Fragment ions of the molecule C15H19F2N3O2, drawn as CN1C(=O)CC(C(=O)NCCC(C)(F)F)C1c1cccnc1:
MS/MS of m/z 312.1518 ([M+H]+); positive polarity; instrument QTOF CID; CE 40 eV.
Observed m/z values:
m=80.0501 i=65
m=98.0604 i=28 C5H8NO+
m=118.0656 i=95 C8H8N+
m=121.0765 i=100 C7H9N2+
m=146.0602 i=30 C9H8NO+
m=175.0869 i=32 C10H11N2O+
m=203.0819 i=35 C11H11N2O2+
m=292.1462 i=26 C15H19FN3O2+
Ion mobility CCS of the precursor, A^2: 177.5
